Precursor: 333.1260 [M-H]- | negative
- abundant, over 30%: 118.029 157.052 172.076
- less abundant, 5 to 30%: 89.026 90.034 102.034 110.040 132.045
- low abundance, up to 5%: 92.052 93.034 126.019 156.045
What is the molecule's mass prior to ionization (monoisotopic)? 334.1329
Possible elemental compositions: C17H19FN2O4 (+1.2 ppm), C15H24FO5P (-3.8 ppm), C16H24ClFO4 (-4.3 ppm), C20H21ClF2 (+9.9 ppm); 64 CHNOPSFCl formulas within 10 ppm
State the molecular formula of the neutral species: C17H19FN2O4
SMILES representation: O=C(O)c1ccc(NC(=O)C2CCCN(C(=O)C3CC3)C2)c(F)c1
Compound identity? 4-(1-cyclopropanecarbonylpiperidine-3-amido)-3-fluorobenzoic acid
Which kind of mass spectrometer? Bruker timsTOF Pro 2
Which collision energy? 60 eV
Collision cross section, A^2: 269.1
